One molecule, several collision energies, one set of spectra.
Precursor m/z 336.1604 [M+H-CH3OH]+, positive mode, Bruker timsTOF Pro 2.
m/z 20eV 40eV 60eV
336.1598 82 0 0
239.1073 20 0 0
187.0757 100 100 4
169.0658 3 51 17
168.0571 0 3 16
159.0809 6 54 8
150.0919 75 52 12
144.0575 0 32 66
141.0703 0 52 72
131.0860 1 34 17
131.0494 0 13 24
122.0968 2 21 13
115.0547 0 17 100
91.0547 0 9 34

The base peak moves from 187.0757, C12H11O2+, at the lowest energy to 115.0547, C9H7+, at the highest.
Formula: C22H25NO4
Smiles: COCc1ccc(C2CCCN2C(=O)C2CC23CCOc2ccccc23)o1
